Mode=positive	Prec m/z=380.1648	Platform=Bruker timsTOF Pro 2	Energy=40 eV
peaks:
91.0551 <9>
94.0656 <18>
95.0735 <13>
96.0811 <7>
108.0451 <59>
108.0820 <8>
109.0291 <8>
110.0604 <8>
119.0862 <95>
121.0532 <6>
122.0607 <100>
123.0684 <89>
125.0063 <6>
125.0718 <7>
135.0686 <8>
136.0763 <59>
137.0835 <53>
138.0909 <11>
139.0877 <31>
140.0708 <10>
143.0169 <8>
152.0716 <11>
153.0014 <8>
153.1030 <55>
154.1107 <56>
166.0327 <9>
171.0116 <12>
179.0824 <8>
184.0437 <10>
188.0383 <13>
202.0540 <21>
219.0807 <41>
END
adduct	[M+H]+
formula	C18H25N3O4S
smiles	CCc1cccc(CNC(=O)N2CC3(C2)C(C(=O)NC)CCS3(=O)=O)c1
